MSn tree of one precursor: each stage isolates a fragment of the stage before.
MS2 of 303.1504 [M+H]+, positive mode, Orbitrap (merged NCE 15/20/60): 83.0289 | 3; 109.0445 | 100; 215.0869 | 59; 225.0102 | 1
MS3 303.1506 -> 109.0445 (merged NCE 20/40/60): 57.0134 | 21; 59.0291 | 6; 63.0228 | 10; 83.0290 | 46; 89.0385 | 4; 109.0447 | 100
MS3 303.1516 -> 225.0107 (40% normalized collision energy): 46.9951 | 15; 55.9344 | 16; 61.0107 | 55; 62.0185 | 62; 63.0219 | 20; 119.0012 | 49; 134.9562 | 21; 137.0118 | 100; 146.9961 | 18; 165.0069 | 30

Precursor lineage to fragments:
C17H20FN2O2+ -(C10H14N2O2)-> C7H6F+
formula: C17H19FN2O2
smiles: CC(NCc1ccc(OCc2cccc(F)c2)cc1)C(N)=O
name: Safinamide
